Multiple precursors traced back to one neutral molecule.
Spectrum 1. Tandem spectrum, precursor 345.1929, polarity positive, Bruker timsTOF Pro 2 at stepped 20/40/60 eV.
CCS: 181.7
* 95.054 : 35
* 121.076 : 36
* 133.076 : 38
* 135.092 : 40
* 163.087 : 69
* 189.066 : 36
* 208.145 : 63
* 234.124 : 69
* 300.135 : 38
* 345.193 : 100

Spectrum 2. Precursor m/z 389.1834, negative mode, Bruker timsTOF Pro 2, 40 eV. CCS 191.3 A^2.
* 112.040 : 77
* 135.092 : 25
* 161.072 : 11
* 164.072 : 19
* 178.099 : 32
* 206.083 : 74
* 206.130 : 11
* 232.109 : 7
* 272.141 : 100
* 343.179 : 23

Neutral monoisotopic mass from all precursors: 344.1856 from 345.1929 as [M+H]+, 344.1852 from 389.1834 as [M+HCOO]-.
Q: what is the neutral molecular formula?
C18H24N4O3
MS2 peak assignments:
from the [M+HCOO]- precursor, 272.141 C15H18N3O2-; 206.083 C11H12NO3-; 178.099 C9H12N3O-; 135.092 C8H11N2-; 112.040 C5H6NO2-
Report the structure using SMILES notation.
CCN1C(=O)CCC(C(=O)NCCc2ccco2)C1c1nccn1C
